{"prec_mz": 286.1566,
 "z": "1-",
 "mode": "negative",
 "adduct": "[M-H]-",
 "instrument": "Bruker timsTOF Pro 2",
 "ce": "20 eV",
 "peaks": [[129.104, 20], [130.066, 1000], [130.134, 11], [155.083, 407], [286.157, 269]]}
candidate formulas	C9H21N9S (-0.6 ppm), C11H24F3N3S (-1.5 ppm), C16H21N3O2 (+1.7 ppm), C10H23F2N3O4 (-6.2 ppm), C13H25N3O2S (-10.0 ppm); 14 CHNOPSFCl formulas within 10 ppm
formula	C16H21N3O2
fragments	155.083 C7H11N2O2-; 130.066 C9H8N-
smiles	Cc1[nH]c2ccccc2c1C(=O)NCC(=O)NC(C)(C)C
